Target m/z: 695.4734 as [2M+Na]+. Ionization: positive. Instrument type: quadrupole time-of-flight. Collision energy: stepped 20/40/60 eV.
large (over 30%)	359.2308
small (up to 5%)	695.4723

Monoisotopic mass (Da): 336.2413. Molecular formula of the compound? C19H32N2O3. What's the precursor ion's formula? C38H64N4NaO6+.
